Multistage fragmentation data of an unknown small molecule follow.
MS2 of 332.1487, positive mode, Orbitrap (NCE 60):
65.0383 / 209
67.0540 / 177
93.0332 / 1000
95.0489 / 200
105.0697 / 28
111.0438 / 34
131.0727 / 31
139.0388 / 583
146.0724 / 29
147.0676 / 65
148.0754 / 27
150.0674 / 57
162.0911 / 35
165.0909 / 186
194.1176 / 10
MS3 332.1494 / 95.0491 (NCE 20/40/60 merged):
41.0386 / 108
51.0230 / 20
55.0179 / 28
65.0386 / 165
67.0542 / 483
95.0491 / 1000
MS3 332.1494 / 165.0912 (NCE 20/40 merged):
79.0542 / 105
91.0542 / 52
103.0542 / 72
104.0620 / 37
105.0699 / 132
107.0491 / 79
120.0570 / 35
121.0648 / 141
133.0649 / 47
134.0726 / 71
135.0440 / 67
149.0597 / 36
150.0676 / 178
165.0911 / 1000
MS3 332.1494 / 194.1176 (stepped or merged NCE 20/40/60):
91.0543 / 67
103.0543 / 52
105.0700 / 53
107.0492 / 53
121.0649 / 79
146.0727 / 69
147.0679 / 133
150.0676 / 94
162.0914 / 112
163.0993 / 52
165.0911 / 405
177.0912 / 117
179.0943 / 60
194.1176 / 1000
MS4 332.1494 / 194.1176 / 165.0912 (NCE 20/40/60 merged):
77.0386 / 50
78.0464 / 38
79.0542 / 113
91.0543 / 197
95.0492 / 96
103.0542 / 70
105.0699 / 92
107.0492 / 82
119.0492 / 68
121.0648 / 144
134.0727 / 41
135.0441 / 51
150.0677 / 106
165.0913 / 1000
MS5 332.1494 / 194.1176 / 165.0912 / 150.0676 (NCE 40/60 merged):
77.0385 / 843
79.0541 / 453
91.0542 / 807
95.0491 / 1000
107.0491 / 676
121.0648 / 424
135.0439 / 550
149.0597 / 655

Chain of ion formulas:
C18H22NO5+, minus C12H15NO4 gives C6H7O+
C18H22NO5+, minus C8H9NO3 gives C10H13O2+
C18H22NO5+, minus C7H6O3 gives C11H16NO2+, minus CH3N gives C10H13O2+, minus CH3 gives C9H10O2+
1. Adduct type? [M+H]+
2. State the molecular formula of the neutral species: C18H21NO5
3. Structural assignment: COc1cc2c(cc1OC)CN(C(C)c1ccc(C(=O)O)o1)CC2
